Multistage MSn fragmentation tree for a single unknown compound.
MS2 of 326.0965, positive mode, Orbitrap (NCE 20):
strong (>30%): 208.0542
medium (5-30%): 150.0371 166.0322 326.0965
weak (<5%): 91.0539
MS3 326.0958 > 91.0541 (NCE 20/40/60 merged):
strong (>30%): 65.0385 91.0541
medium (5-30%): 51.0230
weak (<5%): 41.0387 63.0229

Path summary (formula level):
C17H16N3O2S+ -(C10H9N3O2S)-> C7H7+
{"adduct": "[M+H]+", "formula": "C17H15N3O2S", "smiles": "c1(NC(=O)Cc2ccccc2)nnc(-c2ccccc2SC)o1"}
